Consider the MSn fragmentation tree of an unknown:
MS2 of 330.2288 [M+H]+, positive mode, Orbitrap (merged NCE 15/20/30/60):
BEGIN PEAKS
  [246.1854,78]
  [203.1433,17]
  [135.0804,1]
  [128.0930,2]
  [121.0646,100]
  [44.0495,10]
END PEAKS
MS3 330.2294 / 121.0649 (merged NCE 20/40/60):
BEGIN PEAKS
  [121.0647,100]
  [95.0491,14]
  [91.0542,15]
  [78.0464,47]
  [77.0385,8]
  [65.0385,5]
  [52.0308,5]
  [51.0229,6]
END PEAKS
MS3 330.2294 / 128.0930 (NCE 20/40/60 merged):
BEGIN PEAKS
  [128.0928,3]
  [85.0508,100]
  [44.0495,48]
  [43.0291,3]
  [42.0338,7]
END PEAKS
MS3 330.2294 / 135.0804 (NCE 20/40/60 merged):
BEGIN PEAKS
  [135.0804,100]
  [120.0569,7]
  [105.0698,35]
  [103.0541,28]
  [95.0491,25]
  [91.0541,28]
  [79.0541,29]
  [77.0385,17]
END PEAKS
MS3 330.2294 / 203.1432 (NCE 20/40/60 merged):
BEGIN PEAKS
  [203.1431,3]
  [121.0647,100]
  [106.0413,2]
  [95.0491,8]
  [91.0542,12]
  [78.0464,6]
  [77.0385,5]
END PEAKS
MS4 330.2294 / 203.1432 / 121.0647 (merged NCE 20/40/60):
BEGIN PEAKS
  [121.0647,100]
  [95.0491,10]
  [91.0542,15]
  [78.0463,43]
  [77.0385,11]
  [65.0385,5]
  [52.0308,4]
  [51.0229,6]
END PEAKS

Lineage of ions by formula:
C18H28N5O+, minus C10H19N5 gives C8H9O+
C18H28N5O+, minus C14H18O gives C4H10N5+
C18H28N5O+, minus C9H17N5 gives C9H11O+
C18H28N5O+, minus C4H9N5 gives C14H19O+, minus C6H10 gives C8H9O+
1. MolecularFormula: C18H27N5O
2. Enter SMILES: COc1ccc(C2(CNC(C)c3nnnn3C)CCCCC2)cc1
